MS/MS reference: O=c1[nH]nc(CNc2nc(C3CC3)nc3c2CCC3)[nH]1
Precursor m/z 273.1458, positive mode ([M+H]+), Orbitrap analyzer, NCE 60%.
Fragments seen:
high: 98.0345 [C3H4N3O+],109.0757,121.0756 [C7H9N2+],159.0913 [C10H11N2+],176.1180 [C10H14N3+],188.1180 [C11H14N3+]. mid: 55.0288,68.0491,82.0648,94.0647,97.0073,116.0450,125.0022,174.1024 [C10H12N3+].
